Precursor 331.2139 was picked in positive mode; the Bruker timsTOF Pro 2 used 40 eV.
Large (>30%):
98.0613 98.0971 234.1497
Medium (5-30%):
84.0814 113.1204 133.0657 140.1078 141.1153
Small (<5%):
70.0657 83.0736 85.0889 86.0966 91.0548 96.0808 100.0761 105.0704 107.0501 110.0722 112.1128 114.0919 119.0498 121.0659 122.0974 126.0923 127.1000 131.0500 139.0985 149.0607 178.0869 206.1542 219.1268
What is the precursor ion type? [M+H]+
What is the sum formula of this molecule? C18H26N4O2
Predicted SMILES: n1cnn(CC)c1CN1CC(COc2ccccc2)OC(C)(C)C1
